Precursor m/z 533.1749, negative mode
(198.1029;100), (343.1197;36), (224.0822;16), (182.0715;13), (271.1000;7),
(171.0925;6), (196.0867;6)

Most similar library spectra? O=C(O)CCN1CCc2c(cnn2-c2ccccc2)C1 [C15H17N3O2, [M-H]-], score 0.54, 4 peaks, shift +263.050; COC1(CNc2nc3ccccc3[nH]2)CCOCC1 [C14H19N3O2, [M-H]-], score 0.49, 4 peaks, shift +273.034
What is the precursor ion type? [M+Cl]-
Which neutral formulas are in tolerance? C32H26N4O2 (-0.2 ppm), C16H32ClFN10O3S (+0.6 ppm), C21H31FN6O5S (-1.1 ppm), C24H36ClF4O2P (-4.5 ppm); 159 CHNOPSFCl formulas within 5 ppm
Assigned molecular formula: C32H26N4O2
What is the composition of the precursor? C32H26ClN4O2-
Which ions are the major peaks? 343.1197 C20H15N4O2-; 224.0822 C13H10N3O-; 198.1029 C12H12N3-; 171.0925 C11H11N2-
What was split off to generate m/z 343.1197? C12H11Cl
How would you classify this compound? Anilides
Identify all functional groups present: amide, benzene ring, imidazole
Compound: Conivaptan
Predicted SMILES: Cc1nc2c([nH]1)CCN(C(=O)c1ccc(NC(=O)c3ccccc3-c3ccccc3)cc1)c1ccccc1-2
MS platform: Orbitrap ID-X
Energy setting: 60% (normalized)
